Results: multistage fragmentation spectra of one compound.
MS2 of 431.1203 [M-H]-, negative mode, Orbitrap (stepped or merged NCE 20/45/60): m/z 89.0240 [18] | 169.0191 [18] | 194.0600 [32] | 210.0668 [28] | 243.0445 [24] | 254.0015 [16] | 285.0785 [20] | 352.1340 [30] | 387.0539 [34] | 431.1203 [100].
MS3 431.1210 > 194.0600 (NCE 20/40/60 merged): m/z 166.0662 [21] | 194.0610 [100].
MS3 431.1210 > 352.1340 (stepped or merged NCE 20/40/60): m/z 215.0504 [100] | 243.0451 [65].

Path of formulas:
C22H24ClN2O3S- -(CH3O2S)-> C21H21ClN2O-
Which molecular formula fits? C22H25ClN2O3S
2D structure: CS(=O)(=O)N(Cc1ccccc1Cl)c1ccc(C(=O)NC2CC3CCC2C3)cc1
